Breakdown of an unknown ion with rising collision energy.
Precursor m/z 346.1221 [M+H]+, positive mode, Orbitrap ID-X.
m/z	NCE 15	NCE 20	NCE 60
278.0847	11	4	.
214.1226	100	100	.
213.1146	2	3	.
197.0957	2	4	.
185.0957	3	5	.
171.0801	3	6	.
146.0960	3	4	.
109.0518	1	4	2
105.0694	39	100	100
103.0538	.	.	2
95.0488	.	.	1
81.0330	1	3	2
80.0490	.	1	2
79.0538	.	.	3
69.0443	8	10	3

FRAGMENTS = 278.0847 C14H16NO3S+, 105.0694 C8H9+, 69.0443 C3H5N2+
FORMULA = C17H19N3O3S
SMILES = c1ccoc1C(CNS(=O)(=O)Cc1cccc(C)c1)n1cccn1
